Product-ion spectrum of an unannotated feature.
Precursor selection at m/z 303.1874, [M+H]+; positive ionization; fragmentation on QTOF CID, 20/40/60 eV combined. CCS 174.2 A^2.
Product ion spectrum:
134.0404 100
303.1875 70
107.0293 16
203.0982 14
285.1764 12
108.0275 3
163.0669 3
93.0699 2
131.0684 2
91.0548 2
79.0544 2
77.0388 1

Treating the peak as [M+H]+ leaves a neutral of 303.1874 - 1.0073 = 302.1801 Da.
For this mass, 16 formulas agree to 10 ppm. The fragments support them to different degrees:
C18H23FN2O +2.3 ppm, 97%
C8H21F3N8O +3.6 ppm, 17%
C11H20F2N8 +7.4 ppm, 24%
The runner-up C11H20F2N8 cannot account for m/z 285.1764, which C18H23FN2O explains as C18H22FN2+.
Fragment-based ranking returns C18H23FN2O; error = +2.3 ppm, RDBE = 8.
With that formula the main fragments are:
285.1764 C18H22FN2+, loss of water (H2O)
203.0982 C12H12FN2+, loss of C6H12O
134.0404 C8H5FN+, loss of C10H19NO
107.0293 C7H4F+, loss of C11H20N2O
Pieces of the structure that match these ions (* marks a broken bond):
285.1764 *C1CCCCC1C1CCCN1Cc1ccc(F)c(C#N)c1
203.0982 *C1CCCN1Cc1ccc(F)c(C#N)c1
134.0404 *Cc1ccc(F)c(C#N)c1
107.0293 *Cc1ccc(F)c(*)c1
Identified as 2-fluoro-5-{[2-(2-hydroxycyclohexyl)pyrrolidin-1-yl]methyl}benzonitrile (C18H23FN2O); SMILES: N#Cc1cc(CN2CCCC2C2CCCCC2O)ccc1F
